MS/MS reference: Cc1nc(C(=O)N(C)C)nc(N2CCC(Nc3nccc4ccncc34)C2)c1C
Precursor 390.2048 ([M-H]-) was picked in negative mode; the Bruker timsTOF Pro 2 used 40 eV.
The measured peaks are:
#mass Int. annotation
122.0721 20 C6H8N3-
142.0414 199 C8H4N3-
143.0612 477 C9H7N2-
144.0574 286 C8H6N3-
165.1155 54 C8H13N4-
168.0571 392 C10H6N3-
182.0717 229 C11H8N3-
184.0881 999 C11H10N3-
193.1092 978 C9H13N4O-
390.1981 57
Collision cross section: 204.5
